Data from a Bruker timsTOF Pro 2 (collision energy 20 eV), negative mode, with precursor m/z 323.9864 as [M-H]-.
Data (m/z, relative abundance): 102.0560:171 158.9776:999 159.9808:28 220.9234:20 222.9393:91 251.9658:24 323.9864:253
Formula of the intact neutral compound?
C11H13Cl2NO4S
Write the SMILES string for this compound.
CC(C(=O)O)N(C)S(=O)(=O)Cc1c(Cl)cccc1Cl
Which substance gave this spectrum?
2-[N-methyl(2,6-dichlorophenyl)methanesulfonamido]propanoic acid
